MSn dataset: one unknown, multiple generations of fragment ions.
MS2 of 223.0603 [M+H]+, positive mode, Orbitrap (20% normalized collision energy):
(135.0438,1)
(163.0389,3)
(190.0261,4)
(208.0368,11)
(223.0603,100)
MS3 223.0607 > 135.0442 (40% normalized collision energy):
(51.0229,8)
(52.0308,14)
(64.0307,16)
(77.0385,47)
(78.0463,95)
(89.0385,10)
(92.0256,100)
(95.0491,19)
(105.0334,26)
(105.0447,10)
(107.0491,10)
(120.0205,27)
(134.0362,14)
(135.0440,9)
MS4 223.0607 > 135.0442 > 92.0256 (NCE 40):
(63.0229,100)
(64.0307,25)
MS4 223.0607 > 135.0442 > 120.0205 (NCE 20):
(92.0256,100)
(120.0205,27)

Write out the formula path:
C11H11O5+ -(C3H4O3)-> C8H7O2+ -(C2H3O)-> C6H4O+
C11H11O5+ -(C3H4O3)-> C8H7O2+ -(CH3)-> C7H4O2+
Write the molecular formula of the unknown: C11H10O5. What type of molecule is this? Phenylpropanoids and polyketides > Coumarins and derivatives > Hydroxycoumarins. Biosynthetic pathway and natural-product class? Shikimates and Phenylpropanoids; Coumarins; Simple coumarins. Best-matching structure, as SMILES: COc1cc2ccc(=O)oc2c(OC)c1O. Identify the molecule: Isofraxidin.
